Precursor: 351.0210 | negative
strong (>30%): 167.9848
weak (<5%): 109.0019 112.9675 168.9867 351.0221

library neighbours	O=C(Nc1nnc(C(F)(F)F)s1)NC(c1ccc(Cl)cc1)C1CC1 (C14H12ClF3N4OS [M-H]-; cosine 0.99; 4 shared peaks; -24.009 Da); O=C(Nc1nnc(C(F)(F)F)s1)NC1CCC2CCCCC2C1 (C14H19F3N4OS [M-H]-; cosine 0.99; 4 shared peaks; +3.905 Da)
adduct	[M-H]-
candidate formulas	C11H11F3N4O2S2 (+2.1 ppm), C11H14ClF4O4P (+8.1 ppm), C15H12O8S (+8.5 ppm), C10H5FN8O6 (-9.5 ppm), C10H10F6N2O3S (-9.5 ppm); 149 CHNOPSFCl formulas within 10 ppm
formula	C11H11F3N4O2S2
fragments	167.9848 C3HF3N3S-
groups	alcohol, urea, thiophene, trifluoromethyl
smiles	O=C(Nc1nnc(C(F)(F)F)s1)NC(CCO)c1cccs1
instrument	Bruker timsTOF Pro 2
collision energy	stepped 20/40/60 eV
ccs	173.9
